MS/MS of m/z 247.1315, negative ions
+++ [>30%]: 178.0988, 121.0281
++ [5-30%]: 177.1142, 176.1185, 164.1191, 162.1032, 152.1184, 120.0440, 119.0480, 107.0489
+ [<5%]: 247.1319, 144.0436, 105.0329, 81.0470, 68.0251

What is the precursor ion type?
[M-H]-
Candidate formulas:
C11H16N6O (+0.9 ppm), C10H20N2O5 (+6.3 ppm), C10H21ClN4O (-6.5 ppm), C13H25ClS (+9.0 ppm); 12 CHNOPSFCl formulas within 10 ppm
Write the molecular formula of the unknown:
C11H16N6O
Annotate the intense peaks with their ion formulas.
178.0988 C9H12N3O-, 164.1191 C9H14N3-, 162.1032 C9H12N3-, 152.1184 C8H14N3-
2D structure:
CC(C)(C)Cc1cc(NC(=O)c2c[nH]nn2)[nH]n1
MS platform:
Bruker timsTOF Pro 2
CE:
40 eV
CCS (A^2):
164.0
